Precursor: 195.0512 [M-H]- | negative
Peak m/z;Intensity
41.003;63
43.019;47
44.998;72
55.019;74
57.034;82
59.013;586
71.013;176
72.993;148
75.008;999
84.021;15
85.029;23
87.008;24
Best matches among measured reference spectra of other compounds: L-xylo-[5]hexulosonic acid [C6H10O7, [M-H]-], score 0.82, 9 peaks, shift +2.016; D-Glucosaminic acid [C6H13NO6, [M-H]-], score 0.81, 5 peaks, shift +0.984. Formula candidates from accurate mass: C6H12O7 (+0.9 ppm), C7H11ClF2N2 (+3.0 ppm), C7H16O2S2 (-3.5 ppm), C5H10F2N4S (-4.8 ppm). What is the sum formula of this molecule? C6H12O7. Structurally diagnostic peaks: 59.013 = acetate or sugar cross-ring ion. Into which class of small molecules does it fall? Carbohydrates and carbohydrate conjugates. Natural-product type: Carbohydrates > Saccharides. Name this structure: gluconic acid. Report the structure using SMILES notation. O=C(O)C(O)C(O)C(O)C(O)CO. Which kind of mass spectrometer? Orbitrap ID-X. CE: NCE 60%.
